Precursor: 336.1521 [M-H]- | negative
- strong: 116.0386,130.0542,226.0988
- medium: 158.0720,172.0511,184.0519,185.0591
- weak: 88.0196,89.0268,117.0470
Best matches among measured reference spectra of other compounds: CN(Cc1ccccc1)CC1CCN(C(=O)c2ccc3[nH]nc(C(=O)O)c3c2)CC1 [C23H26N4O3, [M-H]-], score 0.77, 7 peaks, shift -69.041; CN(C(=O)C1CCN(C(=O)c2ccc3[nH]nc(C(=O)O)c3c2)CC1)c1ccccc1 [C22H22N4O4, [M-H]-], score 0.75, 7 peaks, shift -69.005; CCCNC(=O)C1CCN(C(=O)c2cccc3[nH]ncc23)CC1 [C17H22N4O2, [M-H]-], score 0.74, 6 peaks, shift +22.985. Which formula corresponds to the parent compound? C20H20FN3O. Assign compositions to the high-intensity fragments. 226.0988 C13H12N3O-; 185.0591 C10H7N3O-; 184.0519 C10H6N3O-; 172.0511 C9H6N3O-; 158.0720 C9H8N3-. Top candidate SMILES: O=C(c1cccc2[nH]ncc12)N1CCC(Cc2cccc(F)c2)CC1. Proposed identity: 4-{4-[(3-fluorophenyl)methyl]piperidine-1-carbonyl}-1H-indazole. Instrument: Bruker timsTOF Pro 2. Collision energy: 60 eV. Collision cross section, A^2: 190.2.
